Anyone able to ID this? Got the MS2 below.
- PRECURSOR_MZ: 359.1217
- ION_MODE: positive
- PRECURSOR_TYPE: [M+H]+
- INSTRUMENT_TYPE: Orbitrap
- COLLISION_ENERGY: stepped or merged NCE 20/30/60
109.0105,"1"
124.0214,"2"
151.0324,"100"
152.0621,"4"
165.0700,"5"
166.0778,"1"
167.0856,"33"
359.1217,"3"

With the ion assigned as [M+H]+, the free molecule has mass 359.1217 - 1.0073 = 358.1144.
Mass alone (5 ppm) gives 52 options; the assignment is C22H18N2OS, error +1.2 ppm, RDBE 15.
Which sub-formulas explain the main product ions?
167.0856 C13H11+, loss of C9H8N2OS
165.0700 C13H9+, loss of C9H10N2OS
151.0324 C7H7N2S+, loss of C15H12O
These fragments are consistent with IGS-1.76, C22H18N2OS (c1(C(CC(=O)Nc2nc3ccccc3s2)c2ccccc2)ccccc1).
What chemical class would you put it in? Benzene and substituted derivatives / Diphenylmethanes
